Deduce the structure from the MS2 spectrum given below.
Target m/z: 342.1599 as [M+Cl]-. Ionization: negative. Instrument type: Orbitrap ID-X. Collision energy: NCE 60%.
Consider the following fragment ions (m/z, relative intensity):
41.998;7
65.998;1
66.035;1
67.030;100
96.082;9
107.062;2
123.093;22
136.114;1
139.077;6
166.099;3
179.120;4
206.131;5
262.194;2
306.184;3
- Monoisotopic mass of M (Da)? 307.1896
- Elemental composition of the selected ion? C16H25ClN3O3-
- For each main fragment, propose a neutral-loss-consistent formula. 139.077 C8H11O2-; 123.093 C7H11N2-; 96.082 C6H10N-; 67.030 C3H3N2-; 41.998 CNO-
- The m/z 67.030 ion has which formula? C3H3N2-
- For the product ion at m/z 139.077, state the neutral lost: C8H14ClN3O
- Which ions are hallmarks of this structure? 41.998 = cyanate
- Proposed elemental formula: C16H25N3O3
- Unsaturation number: 6
- Anyone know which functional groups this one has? carboxylic acid, amide, pyrazole
- SMILES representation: CC(C)(C)n1cc(C(=O)NC2(C(=O)O)CCCCCC2)cn1
